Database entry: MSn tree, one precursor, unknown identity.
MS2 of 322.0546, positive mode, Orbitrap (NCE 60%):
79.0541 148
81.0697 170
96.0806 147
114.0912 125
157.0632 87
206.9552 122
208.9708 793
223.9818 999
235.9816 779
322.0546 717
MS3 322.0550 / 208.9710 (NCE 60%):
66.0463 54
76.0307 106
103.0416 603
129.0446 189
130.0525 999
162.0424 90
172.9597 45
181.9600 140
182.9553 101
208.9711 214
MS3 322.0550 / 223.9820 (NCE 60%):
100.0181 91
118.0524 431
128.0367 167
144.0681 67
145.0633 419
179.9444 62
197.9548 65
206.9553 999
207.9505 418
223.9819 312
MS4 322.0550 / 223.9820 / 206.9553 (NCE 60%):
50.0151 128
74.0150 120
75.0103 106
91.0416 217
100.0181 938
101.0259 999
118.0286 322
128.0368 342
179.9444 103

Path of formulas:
C14H17BrN3O+, minus C6H11NO gives C8H6BrN2+
C14H17BrN3O+, minus C6H10O gives C8H7BrN3+, minus H3N gives C8H4BrN2+
Adduct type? [M+H]+. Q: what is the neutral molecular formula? C14H16BrN3O. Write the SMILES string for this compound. OCC1CCCN(c2ncnc3ccc(Br)cc23)C1.
